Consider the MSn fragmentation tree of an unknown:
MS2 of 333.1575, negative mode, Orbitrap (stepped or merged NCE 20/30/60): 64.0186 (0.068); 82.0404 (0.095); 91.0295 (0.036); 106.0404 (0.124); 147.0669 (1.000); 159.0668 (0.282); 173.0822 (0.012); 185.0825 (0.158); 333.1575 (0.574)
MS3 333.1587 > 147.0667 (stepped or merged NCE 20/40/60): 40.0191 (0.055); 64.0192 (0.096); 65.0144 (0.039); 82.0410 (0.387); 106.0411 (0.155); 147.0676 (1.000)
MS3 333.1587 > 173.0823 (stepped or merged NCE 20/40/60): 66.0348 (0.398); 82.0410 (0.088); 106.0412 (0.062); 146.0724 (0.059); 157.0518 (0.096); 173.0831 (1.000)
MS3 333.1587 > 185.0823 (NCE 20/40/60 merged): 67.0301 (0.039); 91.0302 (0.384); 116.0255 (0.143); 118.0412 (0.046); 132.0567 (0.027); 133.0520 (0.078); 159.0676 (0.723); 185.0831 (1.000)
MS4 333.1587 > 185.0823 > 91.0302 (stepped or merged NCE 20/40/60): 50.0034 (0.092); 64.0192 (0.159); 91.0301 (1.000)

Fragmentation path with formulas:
C17H17N8- -(C10H10N4)-> C7H7N4-
C17H17N8- -(C8H8N4)-> C9H9N4-
C17H17N8- -(C7H8N4)-> C10H9N4-
- The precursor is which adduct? [M-H]-
- Formula: C17H18N8
- Assigned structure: Cc1cc(N2CCN(c3ncnc4cc[nH]c34)CC2)n2nccc2n1
